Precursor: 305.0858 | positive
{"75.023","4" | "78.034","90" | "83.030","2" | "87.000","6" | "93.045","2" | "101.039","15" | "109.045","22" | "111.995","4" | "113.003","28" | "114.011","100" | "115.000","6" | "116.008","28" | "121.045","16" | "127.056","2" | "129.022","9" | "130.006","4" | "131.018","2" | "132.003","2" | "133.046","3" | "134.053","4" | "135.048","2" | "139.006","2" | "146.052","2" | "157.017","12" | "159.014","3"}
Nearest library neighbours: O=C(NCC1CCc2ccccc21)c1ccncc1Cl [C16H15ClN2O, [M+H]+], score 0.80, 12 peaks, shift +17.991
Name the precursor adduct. [M+H]+
Monoisotopic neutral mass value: 304.0779
Which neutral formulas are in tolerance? C16H14ClFN2O (+2.2 ppm), C6H12ClF3N8O (+3.5 ppm), C10H15F3O7 (+5.1 ppm); 59 CHNOPSFCl formulas within 10 ppm
Anyone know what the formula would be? C16H14ClFN2O
Please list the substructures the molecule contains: amide; benzene ring; pyridine; aryl fluoride; aryl chloride
What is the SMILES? O=C(NCC1(c2ccc(F)cc2)CC1)c1ccncc1Cl
Instrument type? Bruker timsTOF Pro 2
CE: 60 eV
Collision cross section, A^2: 173.3
